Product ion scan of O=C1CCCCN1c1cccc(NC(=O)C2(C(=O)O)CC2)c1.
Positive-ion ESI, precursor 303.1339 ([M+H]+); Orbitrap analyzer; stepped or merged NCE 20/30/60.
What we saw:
Weak [≤ 5 %]	55.0540 [C4H7+], 92.0491 [C6H6N+], 53.0019 [C3HO+], 241.0974 [C14H13N2O2+]
Medium [5–30 %]	285.1237 [C16H17N2O3+], 303.1338 [C16H19N2O4+], 95.0124 [C5H3O2+], 147.0914 [C9H11N2+], 267.1131 [C16H15N2O2+], 113.0232 [C5H5O3+], 82.0648 [C5H8N+]
Strong [> 30 %]	191.1179 [C11H15N2O+]
